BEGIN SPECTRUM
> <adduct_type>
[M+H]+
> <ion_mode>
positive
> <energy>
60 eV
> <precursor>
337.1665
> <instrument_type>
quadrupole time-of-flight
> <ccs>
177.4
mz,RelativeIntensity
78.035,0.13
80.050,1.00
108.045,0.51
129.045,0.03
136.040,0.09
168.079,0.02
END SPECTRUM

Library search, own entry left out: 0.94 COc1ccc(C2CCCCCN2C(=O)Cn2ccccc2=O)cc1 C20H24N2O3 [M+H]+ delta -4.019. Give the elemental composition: C19H20N4O2. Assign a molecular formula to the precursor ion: C19H21N4O2+. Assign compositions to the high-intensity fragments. 108.045 C6H6NO+, 80.050 C5H6N+, 78.035 C5H4N+. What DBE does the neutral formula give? 12. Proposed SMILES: C1(NC(=O)Cn2ccccc2=O)CCCN(c2ccccc2C#N)C1. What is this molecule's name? N-[1-(2-cyanophenyl)piperidin-3-yl]-2-(2-oxo-1,2-dihydropyridin-1-yl)acetamide.
